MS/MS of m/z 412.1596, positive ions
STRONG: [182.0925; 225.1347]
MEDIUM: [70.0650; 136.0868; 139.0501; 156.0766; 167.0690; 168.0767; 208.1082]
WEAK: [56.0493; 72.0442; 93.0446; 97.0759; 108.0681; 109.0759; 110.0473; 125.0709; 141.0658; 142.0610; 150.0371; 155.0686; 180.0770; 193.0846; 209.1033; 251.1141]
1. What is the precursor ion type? [M+H]+
2. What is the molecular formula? C18H20F3N5O3
3. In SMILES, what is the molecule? COc1cc(N2CCN(C(=O)Nc3cccc(C(F)(F)F)c3)CC2)nc(OC)n1
4. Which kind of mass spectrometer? Orbitrap ID-X
5. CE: NCE 60%
